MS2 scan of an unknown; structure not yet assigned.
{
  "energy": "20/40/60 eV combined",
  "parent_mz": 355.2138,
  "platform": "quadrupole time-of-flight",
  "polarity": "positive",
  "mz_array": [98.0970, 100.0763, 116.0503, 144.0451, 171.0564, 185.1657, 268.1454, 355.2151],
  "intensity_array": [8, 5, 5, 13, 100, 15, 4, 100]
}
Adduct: [M+H]+
Neutral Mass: 354.2056
Precursor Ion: C20H27N4O2+
Fragments: 185.1657 C10H21N2O+, 171.0564 C10H7N2O+, 98.0970 C6H12N+
Diagnostic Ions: 100.0763 = methylene-morpholinium
Formula: C20H26N4O2
Rdbe: 10
Groups: amide; tertiary amine; benzene ring; piperidine; morpholine; pyrazole
Smiles: O=C(c1c[nH]nc1-c1ccccc1)N1CCCC(CN2CCOCC2)C1
Name: 4-{[1-(3-phenyl-1H-pyrazole-4-carbonyl)piperidin-3-yl]methyl}morpholine
